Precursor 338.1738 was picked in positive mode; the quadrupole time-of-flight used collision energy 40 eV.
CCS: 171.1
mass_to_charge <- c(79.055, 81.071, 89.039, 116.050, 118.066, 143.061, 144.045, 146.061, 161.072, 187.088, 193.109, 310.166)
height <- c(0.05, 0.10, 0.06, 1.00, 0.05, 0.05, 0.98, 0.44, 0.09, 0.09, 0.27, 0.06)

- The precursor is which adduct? [M+H]+
- State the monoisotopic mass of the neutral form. 337.1651
- Which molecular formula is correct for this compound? C17H19N7O
- For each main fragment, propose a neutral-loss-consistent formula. 193.109 C9H13N4O+, 146.061 C9H8NO+, 144.045 C9H6NO+, 118.066 C8H8N+, 116.050 C8H6N+, 89.039 C7H5+, 81.071 C6H9+, 79.055 C6H7+
- Detected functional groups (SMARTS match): amide, benzene ring, piperidine
- Inferred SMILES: O=C(c1ccccc1-n1ccnn1)N1CCCC(Cn2cncn2)C1
